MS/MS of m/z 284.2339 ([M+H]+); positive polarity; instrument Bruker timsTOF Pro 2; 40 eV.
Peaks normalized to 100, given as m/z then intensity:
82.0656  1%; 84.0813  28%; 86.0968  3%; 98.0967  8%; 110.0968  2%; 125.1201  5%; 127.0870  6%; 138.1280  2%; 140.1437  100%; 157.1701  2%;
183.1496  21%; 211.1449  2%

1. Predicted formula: C15H29N3O2
2. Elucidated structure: N(C(=O)NC1CCOCC1)C1CCN(CC(C)C)CC1
